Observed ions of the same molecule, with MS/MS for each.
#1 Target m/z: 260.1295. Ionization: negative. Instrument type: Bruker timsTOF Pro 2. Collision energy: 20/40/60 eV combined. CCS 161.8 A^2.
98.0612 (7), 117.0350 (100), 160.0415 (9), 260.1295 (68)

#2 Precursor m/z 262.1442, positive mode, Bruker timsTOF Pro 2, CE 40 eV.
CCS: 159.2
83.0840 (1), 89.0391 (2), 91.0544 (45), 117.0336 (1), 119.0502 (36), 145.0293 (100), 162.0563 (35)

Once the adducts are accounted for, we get 261.1368 from 260.1295 as [M-H]-, 261.1369 from 262.1442 as [M+H]+.
{"formula": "C15H19NO3", "fragments": "from the [M+H]+ precursor, 162.0563 C9H8NO2+, 145.0293 C9H5O2+, 119.0502 C8H7O+, 91.0544 C7H7+", "smiles": "CCC(C)(CCO)NC(=O)c1coc2ccccc12"}
